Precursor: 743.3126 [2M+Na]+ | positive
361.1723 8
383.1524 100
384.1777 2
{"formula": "C18H24N4O2S", "instrument": "Bruker timsTOF Pro 2", "collision_energy": "stepped 20/40/60 eV", "ccs": "266.7"}
